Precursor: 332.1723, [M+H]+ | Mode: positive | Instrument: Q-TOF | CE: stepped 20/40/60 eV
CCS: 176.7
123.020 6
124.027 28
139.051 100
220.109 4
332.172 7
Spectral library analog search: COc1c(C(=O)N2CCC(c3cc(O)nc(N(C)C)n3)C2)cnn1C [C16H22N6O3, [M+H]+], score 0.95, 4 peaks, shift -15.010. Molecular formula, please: C16H21N5O3. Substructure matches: amide; methoxy; pyrrolidine; pyrazole. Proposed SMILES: COc1c(C(=O)N2CC3CCCC3(c3nc(C)no3)C2)cnn1C.
